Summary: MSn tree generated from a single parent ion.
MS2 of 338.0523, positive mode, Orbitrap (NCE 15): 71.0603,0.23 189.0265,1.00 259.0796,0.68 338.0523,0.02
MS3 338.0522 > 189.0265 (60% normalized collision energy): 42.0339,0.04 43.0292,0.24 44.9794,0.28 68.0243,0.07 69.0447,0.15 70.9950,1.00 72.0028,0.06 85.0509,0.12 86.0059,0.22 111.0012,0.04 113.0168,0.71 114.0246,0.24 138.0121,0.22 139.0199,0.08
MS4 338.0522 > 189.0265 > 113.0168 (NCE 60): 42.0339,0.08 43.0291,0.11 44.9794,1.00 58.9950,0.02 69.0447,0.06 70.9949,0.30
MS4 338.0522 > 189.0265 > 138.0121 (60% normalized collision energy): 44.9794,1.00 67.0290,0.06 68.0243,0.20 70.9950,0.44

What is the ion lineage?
C8H16N7O2S3+ -(C3H7N3O2S)-> C5H9N4S2+ -(CH4N2S)-> C4H5N2S+
C8H16N7O2S3+ -(C3H7N3O2S)-> C5H9N4S2+ -(H5NS)-> C5H4N3S+
adduct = [M+H]+
formula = C8H15N7O2S3
smiles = NC(N)=Nc1nc(CSCCC(N)=NS(N)(=O)=O)cs1
name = famotidine
